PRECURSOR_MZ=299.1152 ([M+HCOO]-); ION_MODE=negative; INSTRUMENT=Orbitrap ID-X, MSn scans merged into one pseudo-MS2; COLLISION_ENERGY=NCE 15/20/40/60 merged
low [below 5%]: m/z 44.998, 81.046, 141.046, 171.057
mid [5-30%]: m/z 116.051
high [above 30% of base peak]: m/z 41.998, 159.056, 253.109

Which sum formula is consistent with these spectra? C14H14N4O. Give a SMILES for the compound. Cc1cc(CNC(=O)c2cc3ccccc3[nH]2)n[nH]1.
